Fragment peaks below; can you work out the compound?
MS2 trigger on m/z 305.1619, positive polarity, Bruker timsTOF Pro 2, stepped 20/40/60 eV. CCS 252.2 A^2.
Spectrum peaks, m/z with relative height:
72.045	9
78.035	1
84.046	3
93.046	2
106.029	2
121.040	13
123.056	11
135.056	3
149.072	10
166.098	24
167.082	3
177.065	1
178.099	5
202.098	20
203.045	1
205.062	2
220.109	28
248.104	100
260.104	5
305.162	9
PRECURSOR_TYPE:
[M+H]+
What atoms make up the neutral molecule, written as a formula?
C15H20N4O3
Functional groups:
amide; lactam; pyridine
Compound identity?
6-(1-ethyl-5-oxopyrrolidine-3-amido)-N,N-dimethylpyridine-3-carboxamide
Please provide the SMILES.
CCN1CC(C(=O)Nc2ccc(C(=O)N(C)C)cn2)CC1=O
